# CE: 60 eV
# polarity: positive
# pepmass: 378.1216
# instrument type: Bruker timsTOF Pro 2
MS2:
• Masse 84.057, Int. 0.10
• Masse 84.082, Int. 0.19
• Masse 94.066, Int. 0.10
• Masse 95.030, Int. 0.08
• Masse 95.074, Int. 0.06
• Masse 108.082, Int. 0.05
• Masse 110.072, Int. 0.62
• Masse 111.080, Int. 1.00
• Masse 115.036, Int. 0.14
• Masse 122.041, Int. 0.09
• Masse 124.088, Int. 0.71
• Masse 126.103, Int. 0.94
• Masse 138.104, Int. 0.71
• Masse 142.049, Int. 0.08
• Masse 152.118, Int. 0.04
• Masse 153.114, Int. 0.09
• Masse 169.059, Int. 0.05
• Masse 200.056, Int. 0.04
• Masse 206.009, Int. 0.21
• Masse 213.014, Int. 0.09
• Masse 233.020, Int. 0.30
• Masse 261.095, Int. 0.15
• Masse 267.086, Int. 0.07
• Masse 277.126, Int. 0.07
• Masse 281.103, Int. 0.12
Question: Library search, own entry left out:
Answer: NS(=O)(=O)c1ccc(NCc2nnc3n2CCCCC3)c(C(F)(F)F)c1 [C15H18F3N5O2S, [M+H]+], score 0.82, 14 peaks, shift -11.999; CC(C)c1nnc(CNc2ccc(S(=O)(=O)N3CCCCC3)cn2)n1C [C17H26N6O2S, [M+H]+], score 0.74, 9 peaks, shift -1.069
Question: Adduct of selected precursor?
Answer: [M+H]+
Question: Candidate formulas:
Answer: C14H21FN3O6P (-2.3 ppm), C14H18F3N5O2S (+2.6 ppm), C17H25Cl2NO4 (-4.6 ppm), C15H20FNO9 (+5.6 ppm); 120 CHNOPSFCl formulas within 10 ppm
Question: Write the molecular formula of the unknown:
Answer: C14H18F3N5O2S
Question: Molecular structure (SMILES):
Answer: CC(C)c1nnc(CNc2ccc(S(N)(=O)=O)cc2C(F)(F)F)n1C
